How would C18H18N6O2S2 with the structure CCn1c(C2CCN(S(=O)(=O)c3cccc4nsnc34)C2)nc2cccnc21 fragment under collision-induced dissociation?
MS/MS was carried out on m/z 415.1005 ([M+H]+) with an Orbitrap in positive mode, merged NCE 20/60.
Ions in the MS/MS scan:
120.055:7[C6H6N3+] 133.063:3[C7H7N3+] 135.001:5[C6H3N2S+] 145.063:2[C8H7N3+] 146.071:18[C8H8N3+] 148.087:10[C8H10N3+] 160.087:8[C9H10N3+] 161.095:3[C9H11N3+] 172.087:25[C10H10N3+] 173.095:5[C10H11N3+] 174.103:48[C10H12N3+] 187.098:4[C10H11N4+] 188.118:3[C11H14N3+] 215.129:3[C12H15N4+] 216.974:4 415.100:100[C18H19N6O2S2+]
